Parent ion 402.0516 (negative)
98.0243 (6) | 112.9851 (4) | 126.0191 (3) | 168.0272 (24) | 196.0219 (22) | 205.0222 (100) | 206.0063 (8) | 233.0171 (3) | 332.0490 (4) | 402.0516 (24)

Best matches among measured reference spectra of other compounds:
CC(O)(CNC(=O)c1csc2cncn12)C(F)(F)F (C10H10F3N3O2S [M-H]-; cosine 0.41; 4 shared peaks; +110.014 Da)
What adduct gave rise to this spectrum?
[M-H]-
Neutral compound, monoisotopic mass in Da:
403.0603
Possible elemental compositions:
C13H23Cl2F4NS2 (+0.9 ppm), C14H13ClF3N7S (-1.2 ppm), C24H12ClF2NO (+3.3 ppm), C13H11F6N3O5 (-3.5 ppm); 114 CHNOPSFCl formulas within 5 ppm
Top-ranked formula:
C13H11F6N3O5
MS2 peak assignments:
332.0490 C12H9F3N3O5-; 168.0272 C5H5F3NO2-; 98.0243 C4H4NO2-
Annotated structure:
CC(O)(CNC(=O)C(F)(F)F)C(=O)Nc1ccc([N+](=O)[O-])c(C(F)(F)F)c1
Substance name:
Topilutamide
Instrument:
Orbitrap ID-X
Energy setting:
NCE 30
